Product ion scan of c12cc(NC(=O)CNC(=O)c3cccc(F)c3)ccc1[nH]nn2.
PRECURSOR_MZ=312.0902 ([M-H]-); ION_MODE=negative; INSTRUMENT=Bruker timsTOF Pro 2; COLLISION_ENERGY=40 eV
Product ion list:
Major, 30-100%: 133.053 / 105.046 / 104.039 | Moderate, 5-30%: 178.032 [C9H5FNO2-] / 143.035 [C7H3N4-] / 134.041 [C8H5FN-] / 131.026 / 115.030 | Minor, 0-5%: 132.044 [C8H6NO-] / 114.035 [C8H4N-] / 95.030 [C6H4F-]
Collision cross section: 167.1
